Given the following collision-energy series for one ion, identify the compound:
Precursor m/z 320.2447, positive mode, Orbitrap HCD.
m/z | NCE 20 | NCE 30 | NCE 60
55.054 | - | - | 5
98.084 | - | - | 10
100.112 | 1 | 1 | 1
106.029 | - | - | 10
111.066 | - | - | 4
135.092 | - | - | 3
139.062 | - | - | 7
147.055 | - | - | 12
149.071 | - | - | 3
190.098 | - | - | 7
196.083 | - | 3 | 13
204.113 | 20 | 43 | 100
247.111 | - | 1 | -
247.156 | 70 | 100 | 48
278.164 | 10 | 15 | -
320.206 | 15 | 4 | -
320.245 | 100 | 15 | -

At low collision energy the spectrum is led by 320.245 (C17H30N5O+); at high energy, 204.113 (C11H14N3O+) takes over.
Precursor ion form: [M+H]+
Which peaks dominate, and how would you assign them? 247.156 C13H19N4O+; 204.113 C11H14N3O+; 147.055 C8H7N2O+; 106.029 C6H4NO+; 98.084 C5H10N2+
Which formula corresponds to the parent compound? C17H29N5O
Give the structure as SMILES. CCN(CC)CCNC(=O)c1ccc(N2CCN(C)CC2)nc1
